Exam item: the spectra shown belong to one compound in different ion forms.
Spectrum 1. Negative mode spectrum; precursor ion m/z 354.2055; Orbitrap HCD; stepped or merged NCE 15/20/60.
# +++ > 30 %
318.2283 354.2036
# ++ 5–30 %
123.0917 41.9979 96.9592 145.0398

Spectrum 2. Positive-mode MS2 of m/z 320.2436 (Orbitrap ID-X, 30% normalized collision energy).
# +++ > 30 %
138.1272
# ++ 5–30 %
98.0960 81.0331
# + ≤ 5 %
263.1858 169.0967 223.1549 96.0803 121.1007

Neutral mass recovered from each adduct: 319.2361 from 354.2055 as [M+Cl]-, 319.2363 from 320.2436 as [M+H]+.
{"formula": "C17H29N5O", "fragments": "from the [M+Cl]- precursor, 318.2283 C17H28N5O-; 123.0917 C7H11N2-; 41.9979 CNO-", "smiles": "CC1(C)CC(=NNC(=O)c2cc(C(C)(C)C)[nH]n2)CC(C)(C)N1"}
